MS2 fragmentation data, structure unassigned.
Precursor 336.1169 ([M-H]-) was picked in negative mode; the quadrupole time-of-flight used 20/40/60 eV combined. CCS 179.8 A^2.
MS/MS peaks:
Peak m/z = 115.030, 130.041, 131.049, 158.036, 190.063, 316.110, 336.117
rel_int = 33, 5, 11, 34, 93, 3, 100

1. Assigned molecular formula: C16H17F2N3O3
2. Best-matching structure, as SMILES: COC(=O)c1cccc2[nH]c(NC(=O)C3CCC(F)(F)CC3)nc12
